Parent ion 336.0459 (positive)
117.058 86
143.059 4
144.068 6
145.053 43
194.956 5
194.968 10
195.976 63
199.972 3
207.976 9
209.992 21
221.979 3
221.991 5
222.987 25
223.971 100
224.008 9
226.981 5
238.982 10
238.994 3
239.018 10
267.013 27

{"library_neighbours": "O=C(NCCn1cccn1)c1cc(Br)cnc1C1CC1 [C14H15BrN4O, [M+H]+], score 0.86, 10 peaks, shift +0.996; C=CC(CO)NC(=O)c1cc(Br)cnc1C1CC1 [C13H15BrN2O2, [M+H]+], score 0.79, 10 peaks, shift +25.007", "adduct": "[M+H]+", "formula": "C13H14BrN5O", "rdbe": "9", "smiles": "c1(C2CC2)ncc(Br)cc1C(=O)NCCn1ccnn1", "instrument": "Bruker timsTOF Pro 2", "collision_energy": "40 eV", "ccs": "167.8"}
